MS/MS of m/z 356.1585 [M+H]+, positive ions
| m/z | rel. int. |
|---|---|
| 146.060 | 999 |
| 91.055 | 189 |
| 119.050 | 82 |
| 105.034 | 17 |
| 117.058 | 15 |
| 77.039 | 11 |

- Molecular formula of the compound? C17H20F3N3O2
- Interpreted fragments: 146.060 C9H8NO+
- Elucidated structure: COc1ccc(CNC2CCC(C(F)(F)F)N(C(C)=O)C2)cc1C#N
- What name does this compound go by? 5-({[1-acetyl-6-(trifluoromethyl)piperidin-3-yl]amino}methyl)-2-methoxybenzonitrile
- Instrument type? Bruker timsTOF Pro 2
- Energy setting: 40 eV
- CCS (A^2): 187.3
